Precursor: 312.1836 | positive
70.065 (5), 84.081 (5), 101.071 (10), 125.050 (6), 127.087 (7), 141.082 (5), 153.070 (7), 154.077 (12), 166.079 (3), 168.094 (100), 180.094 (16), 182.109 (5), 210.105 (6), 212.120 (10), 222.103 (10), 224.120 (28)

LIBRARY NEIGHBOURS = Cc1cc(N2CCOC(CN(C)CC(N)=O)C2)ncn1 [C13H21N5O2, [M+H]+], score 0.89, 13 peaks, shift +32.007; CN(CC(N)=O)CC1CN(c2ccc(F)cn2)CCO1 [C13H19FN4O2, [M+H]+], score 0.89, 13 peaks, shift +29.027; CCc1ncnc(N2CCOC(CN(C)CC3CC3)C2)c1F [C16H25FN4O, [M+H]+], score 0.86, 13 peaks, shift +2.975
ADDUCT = [M+H]+
FORMULA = C14H22FN5O2
SMILES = CCc1ncnc(N2CCOC(CN(C)CC(N)=O)C2)c1F
INSTRUMENT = Bruker timsTOF Pro 2
COLLISION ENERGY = 40 eV
CCS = 166.7
